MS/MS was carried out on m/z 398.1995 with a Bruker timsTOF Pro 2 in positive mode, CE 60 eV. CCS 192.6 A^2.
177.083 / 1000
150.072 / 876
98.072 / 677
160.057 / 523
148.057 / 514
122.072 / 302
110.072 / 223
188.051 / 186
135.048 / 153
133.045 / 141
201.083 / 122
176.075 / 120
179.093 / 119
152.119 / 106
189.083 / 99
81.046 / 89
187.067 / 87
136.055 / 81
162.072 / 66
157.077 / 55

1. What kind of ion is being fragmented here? [M+H]+
2. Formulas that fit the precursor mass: C13H31N7O3S2 (-1.9 ppm), C21H24FN5O2 (+2.1 ppm), C21H33ClNO2P (-3.8 ppm); 69 CHNOPSFCl formulas within 10 ppm
3. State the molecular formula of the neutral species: C21H24FN5O2
4. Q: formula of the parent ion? C21H25FN5O2+
5. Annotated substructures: amide; benzene ring; indole; pyrazole; aryl fluoride
6. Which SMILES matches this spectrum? N(C(C)=O)C(Cc1c[nH]c2cc(F)ccc12)C(=O)Nc1c(C)cnn1CC1CC1
7. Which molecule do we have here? N-[1-(cyclopropylmethyl)-4-methyl-1H-pyrazol-5-yl]-2-acetamido-3-(6-fluoro-1H-indol-3-yl)propanamide
